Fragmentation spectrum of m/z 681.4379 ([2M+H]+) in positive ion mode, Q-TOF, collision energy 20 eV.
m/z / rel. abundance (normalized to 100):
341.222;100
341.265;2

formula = C21H28N2O2
rdbe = 9
